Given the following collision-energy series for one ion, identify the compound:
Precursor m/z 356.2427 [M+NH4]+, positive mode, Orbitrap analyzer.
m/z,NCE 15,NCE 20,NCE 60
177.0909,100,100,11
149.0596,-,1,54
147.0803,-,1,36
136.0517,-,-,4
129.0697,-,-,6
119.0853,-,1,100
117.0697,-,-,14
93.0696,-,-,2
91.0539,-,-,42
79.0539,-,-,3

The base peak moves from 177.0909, C11H13O2+, at the lowest energy to 119.0853, C9H11+, at the highest.
FRAGMENTS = 177.0909 C11H13O2+, 149.0596 C9H9O2+, 147.0803 C10H11O+, 119.0853 C9H11+, 117.0697 C9H9+, 91.0539 C7H7+
FORMULA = C19H30O5
NAME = Piperonyl butoxide
SMILES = CCCCOCCOCCOCc1cc2c(cc1CCC)OCO2
